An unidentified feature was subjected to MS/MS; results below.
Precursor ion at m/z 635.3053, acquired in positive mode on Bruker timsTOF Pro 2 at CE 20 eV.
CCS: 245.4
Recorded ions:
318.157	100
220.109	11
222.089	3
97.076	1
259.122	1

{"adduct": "[2M+H]+", "formula": "C15H19N5O3", "smiles": "Cc1c(C2C(C(=O)NCc3ccno3)CC(=O)N2C)cnn1C"}
